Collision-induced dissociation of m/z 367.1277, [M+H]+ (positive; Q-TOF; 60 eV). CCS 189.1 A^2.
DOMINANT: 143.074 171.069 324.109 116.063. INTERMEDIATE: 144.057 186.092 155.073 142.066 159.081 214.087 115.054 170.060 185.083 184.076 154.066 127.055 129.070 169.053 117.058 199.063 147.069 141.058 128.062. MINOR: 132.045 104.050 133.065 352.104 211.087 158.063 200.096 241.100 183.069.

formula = C18H17F3N2O3
smiles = COc1ccc(-c2cncc(C(=O)N3CCC(O)(C(F)(F)F)C3)c2)cc1
